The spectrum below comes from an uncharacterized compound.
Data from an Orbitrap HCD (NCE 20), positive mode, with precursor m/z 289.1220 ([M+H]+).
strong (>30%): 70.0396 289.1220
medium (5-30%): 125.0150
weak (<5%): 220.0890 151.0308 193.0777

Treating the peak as [M+H]+ leaves a neutral of 289.1220 - 1.0073 = 288.1147 Da.
Entry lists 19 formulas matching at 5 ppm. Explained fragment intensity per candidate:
C10H14F2N6O2 +0.3 ppm, 100%
C11H18FN4O2P -1.4 ppm, 100%
C15H17ClN4 +1.9 ppm, 100%
C13H13FN6O +4.3 ppm, 100%
Candidate C15H17ClN4 preferred (+1.9 ppm, RDBE 9); candidates such as C10H14F2N6O2 achieve the same coverage only with more heteroatom kinds.
Product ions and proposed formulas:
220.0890 C13H15ClN+, loss of C2H3N3
125.0150 C7H6Cl+, loss of C8H12N4; chlorobenzyl
70.0396 C2H4N3+, loss of C13H14ClN
Top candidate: Myclobutanil, C15H17ClN4, SMILES CCCCC(C#N)(Cn1cncn1)c1ccc(Cl)cc1
